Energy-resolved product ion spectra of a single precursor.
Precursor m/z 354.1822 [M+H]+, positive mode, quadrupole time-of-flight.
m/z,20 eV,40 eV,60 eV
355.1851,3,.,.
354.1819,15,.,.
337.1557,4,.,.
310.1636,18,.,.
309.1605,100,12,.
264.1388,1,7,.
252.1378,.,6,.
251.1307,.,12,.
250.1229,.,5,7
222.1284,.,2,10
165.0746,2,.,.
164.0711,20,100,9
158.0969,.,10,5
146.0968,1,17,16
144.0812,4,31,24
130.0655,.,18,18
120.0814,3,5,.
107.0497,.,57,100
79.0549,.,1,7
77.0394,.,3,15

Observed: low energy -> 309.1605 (C19H21N2O2+) base peak; high energy -> 107.0497 (C7H7O+) base peak.
Q: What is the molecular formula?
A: C20H23N3O3
Q: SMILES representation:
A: CC1CC(C(N)=O)c2ccccc2N1Cc1cccc(OCC(N)=O)c1
